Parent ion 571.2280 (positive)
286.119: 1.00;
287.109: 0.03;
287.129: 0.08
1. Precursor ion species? [2M+H]+
2. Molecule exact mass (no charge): 285.1113
3. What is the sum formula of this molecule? C15H15N3O3
4. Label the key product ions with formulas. 286.119 C15H16N3O3+
5. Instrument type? Bruker timsTOF Pro 2
6. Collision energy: 20 eV
7. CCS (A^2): 228.2
